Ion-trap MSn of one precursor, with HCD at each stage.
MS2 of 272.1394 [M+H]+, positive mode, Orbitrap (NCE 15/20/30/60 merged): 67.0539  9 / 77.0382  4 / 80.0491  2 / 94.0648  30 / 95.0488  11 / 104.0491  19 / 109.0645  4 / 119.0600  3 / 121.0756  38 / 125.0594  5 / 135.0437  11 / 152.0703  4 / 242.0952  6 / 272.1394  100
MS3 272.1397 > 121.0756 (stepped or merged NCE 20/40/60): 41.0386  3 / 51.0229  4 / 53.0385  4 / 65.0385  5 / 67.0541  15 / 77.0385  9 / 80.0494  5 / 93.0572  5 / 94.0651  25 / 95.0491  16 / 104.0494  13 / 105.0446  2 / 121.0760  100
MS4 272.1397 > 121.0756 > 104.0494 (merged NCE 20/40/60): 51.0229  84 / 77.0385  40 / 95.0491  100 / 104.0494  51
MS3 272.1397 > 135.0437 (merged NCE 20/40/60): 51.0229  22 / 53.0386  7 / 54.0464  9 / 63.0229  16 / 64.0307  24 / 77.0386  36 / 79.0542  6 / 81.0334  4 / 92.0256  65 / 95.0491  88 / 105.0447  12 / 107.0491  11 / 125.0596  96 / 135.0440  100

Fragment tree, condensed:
C15H18N3O2+ -(C8H9NO2)-> C7H9N2+ -(H3N)-> C7H6N+
C15H18N3O2+ -(C7H11N3)-> C8H7O2+
1. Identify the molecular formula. C15H17N3O2
2. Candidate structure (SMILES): COc1cccc(C(=O)NC2CCc3nc[nH]c3C2)c1
